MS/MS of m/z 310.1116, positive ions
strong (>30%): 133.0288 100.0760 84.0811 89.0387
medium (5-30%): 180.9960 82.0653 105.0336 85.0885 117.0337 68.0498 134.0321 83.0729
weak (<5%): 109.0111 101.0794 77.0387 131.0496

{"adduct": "[M+H]+", "candidate_formulas": "C15H19NO4S (+2.7 ppm), C13H16FN5OS (-5.3 ppm), C8H16FN7O3S (+7.7 ppm); 42 CHNOPSFCl formulas within 10 ppm", "formula": "C15H19NO4S", "fragments": "180.9960 C8H5O3S+, 100.0760 C5H10NO+, 89.0387 C7H5+, 84.0811 C5H10N+, 82.0653 C5H8N+", "name": "1-(1-benzofuran-2-sulfonyl)-4-ethoxypiperidine", "smiles": "C1(OCC)CCN(S(=O)(=O)c2cc3ccccc3o2)CC1", "instrument": "Bruker timsTOF Pro 2", "collision_energy": "40 eV", "ccs": "168.8"}
